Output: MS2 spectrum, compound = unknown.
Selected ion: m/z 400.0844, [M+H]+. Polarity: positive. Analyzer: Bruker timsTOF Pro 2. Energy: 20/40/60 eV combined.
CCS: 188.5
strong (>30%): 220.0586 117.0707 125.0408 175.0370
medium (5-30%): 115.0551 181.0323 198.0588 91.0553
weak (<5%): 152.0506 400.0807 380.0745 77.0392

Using [M+H]+, the arithmetic 400.0844 - 1.0073 gives 399.0771 Da for M.
192 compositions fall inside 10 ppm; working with C18H16F3NO4S (+4.8 ppm; RDBE 10).
Major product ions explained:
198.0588 C9H12NO2S+, loss of C9H5F3O2
181.0323 C9H9O2S+, loss of C9H8F3NO2
175.0370 C8H6F3O+, loss of C10H11NO3S
Matched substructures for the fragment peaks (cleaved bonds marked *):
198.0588 *NC1CS(=O)(=O)Cc2ccccc21
181.0323 *C1CS(=O)(=O)Cc2ccccc21
175.0370 *Cc1ccc(OC(F)F)c(F)c1
The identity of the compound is O=C(Cc1ccc(OC(F)F)c(F)c1)NC1CS(=O)(=O)Cc2ccccc21, formula C18H16F3NO4S.
